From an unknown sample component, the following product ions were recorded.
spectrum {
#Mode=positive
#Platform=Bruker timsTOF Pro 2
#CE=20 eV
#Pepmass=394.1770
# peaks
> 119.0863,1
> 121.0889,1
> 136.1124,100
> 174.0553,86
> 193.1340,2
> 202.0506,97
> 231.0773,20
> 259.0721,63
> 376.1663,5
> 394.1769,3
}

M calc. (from [M+H]+): 394.1770 - 1.0073 = 393.1697 Da
Entry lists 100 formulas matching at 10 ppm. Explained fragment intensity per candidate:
C15H23N9O2S +0.5 ppm, 100%
C19H24FN3O5 -0.7 ppm, 98%
C22H23N3O4 +2.2 ppm, 100%
Coverage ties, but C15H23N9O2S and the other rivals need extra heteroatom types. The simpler C22H23N3O4 is right (+2.2 ppm; RDBE 13).
MS2 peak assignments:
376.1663 C22H22N3O3+, loss of water (H2O)
259.0721 C13H11N2O4+, loss of C9H13N
231.0773 C12H11N2O3+, loss of C10H13NO
202.0506 C11H8NO3+, loss of C11H16N2O
174.0553 C10H8NO2+, loss of C12H16N2O2
136.1124 C9H14N+, loss of C13H10N2O4
Fragment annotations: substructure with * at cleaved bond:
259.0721 *C(=O)CNC(=O)C(C)N1C(=O)c2ccccc2C1=O
231.0773 *CNC(=O)C(C)N1C(=O)c2ccccc2C1=O
202.0506 *C(=O)C(C)N1C(=O)c2ccccc2C1=O
174.0553 *C(C)N1C(=O)c2ccccc2C1=O
So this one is 2-(1,3-dioxo-2,3-dihydro-1H-isoindol-2-yl)-N-{[(2,4,6-trimethylphenyl)carbamoyl]methyl}propanamide, C22H23N3O4, with SMILES Cc1cc(C)c(NC(=O)CNC(=O)C(C)N2C(=O)c3ccccc3C2=O)c(C)c1.
